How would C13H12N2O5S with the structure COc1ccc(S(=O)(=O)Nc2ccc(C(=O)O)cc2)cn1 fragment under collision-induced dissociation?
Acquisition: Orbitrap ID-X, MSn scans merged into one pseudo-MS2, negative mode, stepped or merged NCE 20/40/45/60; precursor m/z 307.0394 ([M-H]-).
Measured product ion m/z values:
307.040 999 C13H11N2O5S-
263.049 381 C12H11N2O3S-
248.026 162 C11H8N2O3S-
247.018 46 C11H7N2O3S-
184.064 427
183.056 229
157.053 58
155.976 41 C5H2NO3S-
144.045 69
118.030 101 C7H4NO-
108.009 41
94.030 64 C5H4NO-
92.050 144 C6H6N-
92.014 99 C5H2NO-
91.043 48 C6H5N-
50.003 56
